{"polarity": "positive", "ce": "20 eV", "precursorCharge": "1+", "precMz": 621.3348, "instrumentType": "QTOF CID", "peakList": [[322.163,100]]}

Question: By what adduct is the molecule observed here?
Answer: [2M+Na]+
Question: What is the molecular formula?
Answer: C15H25NO5
Question: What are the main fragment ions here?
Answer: 322.163 C15H25NNaO5+
Question: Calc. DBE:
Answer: 4
